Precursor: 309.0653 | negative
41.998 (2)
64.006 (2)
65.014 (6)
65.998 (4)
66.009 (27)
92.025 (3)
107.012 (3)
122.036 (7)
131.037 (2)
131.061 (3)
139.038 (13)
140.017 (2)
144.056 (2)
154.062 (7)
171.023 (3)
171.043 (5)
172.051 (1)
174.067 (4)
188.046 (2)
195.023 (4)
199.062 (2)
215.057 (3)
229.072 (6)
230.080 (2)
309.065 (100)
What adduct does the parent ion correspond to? [M-H]-. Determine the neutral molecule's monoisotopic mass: 310.0736. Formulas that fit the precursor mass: C11H18O8S (+1.1 ppm), C12H17ClF2N2OS (+2.4 ppm), C12H14N4O4S (-3.2 ppm), C17H14ClF3 (-3.3 ppm), C8H16F2O10 (+4.6 ppm); 34 CHNOPSFCl formulas within 5 ppm. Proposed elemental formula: C12H14N4O4S. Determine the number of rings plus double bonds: 8. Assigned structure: COc1cc(NS(=O)(=O)c2ccc(N)cc2)nc(OC)n1. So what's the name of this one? sulfadimethoxine. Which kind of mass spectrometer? Orbitrap ID-X, MSn scans merged into one pseudo-MS2. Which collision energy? merged NCE 20/40/45/60.
